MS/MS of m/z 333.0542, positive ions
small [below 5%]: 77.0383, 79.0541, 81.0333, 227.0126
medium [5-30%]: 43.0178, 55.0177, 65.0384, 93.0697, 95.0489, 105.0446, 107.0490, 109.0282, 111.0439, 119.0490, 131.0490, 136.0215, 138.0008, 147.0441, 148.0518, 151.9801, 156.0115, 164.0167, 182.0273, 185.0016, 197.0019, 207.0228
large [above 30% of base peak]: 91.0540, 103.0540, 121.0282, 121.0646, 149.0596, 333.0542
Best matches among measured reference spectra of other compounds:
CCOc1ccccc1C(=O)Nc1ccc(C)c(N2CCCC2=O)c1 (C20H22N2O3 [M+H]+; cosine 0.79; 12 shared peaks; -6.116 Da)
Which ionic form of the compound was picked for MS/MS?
[M+H]+
Formula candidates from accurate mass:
C12H14Cl2F4N2 (-0.3 ppm), C15H12N2O5S (+0.7 ppm), C8H7ClF2N10O (+2.5 ppm), C12H13FN2O6S (-2.7 ppm); 56 CHNOPSFCl formulas within 5 ppm
Which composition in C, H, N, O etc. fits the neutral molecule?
C15H12N2O5S
Give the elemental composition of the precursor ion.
C15H13N2O5S+
Rings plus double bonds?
11
Chemical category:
Organoheterocyclic compounds > Benzodioxanes > Benzo-1,4-dioxanes
Write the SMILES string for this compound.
O=c1c2sccc2n(CC2COc3ccccc3O2)c(=O)n1O
Instrument:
Orbitrap ID-X
Which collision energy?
stepped or merged NCE 20/30/60
